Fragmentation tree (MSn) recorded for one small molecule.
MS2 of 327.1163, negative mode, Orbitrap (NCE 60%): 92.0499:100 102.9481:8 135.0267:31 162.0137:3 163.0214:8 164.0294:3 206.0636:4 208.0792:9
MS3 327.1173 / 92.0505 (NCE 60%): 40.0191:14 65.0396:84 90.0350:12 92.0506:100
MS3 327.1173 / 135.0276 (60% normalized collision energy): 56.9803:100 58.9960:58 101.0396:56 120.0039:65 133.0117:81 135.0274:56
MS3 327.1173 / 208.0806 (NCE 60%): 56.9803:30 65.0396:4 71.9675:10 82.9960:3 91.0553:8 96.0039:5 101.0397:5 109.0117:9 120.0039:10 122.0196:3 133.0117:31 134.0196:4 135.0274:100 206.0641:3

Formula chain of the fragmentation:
C18H19N2O2S-, minus C12H13NO2S gives C6H6N-
C18H19N2O2S-, minus C10H12N2O2 gives C8H7S-
C18H19N2O2S-, minus C7H5NO gives C11H14NOS-
ADDUCT	[M-H]-
FORMULA	C18H20N2O2S
SMILES	CN(C)C(=O)c1cc2c(s1)CCC(C(=O)Nc1ccccc1)C2
NAME	N2,N2-DIMETHYL-N5-PHENYL-4,5,6,7-TETRAHYDRO-1-BENZOTHIOPHENE-2,5-DICARBOXAMIDE
